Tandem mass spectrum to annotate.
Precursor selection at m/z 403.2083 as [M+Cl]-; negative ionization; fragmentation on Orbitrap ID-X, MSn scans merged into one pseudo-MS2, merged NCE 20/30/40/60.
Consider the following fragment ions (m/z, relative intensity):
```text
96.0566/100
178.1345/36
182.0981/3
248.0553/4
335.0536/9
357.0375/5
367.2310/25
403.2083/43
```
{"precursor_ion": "C19H30ClF2N4O-", "formula": "C19H30F2N4O", "groups": "urea; pyrazole", "smiles": "Cc1cn(C2CCCCC2)nc1NC(=O)NC(C)C1CCC(F)(F)CC1"}
